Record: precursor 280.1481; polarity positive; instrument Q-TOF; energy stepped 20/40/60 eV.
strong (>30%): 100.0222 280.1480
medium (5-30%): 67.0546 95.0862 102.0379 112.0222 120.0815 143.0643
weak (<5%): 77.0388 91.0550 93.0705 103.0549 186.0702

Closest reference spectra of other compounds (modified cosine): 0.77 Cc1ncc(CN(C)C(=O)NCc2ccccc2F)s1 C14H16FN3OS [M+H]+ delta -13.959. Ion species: [M+H]+. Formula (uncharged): C14H21N3OS. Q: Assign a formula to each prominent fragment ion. 120.0815 C8H10N+, 112.0222 C5H6NS+, 100.0222 C4H6NS+, 95.0862 C7H11+, 67.0546 C5H7+. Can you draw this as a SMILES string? Cc1ncc(CN(C)C(=O)NC(C2CC2)C2CC2)s1.
